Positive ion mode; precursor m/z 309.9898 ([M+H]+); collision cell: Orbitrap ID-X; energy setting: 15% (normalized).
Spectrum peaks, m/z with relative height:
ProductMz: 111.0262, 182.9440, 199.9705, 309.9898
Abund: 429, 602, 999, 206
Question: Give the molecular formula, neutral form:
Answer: C13H12BrNOS
Question: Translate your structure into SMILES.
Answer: O=C(NCCc1cccs1)c1ccccc1Br
Question: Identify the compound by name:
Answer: 2-bromo-N-[2-(thiophen-2-yl)ethyl]benzamide
